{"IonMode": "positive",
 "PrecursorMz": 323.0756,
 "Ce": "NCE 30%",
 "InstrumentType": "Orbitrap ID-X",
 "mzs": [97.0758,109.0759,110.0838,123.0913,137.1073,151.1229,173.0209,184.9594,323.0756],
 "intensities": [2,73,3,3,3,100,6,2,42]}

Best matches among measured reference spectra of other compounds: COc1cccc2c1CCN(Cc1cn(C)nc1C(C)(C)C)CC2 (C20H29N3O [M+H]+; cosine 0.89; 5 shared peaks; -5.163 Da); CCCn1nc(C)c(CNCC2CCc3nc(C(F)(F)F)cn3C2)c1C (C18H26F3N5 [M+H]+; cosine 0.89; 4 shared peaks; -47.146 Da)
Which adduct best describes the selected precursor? [M+H]+
Neutral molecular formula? C15H19BrN2O
Total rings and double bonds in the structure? 7
Putative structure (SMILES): Cc1n[nH]c(C)c1CCCCOc1ccc(Br)cc1
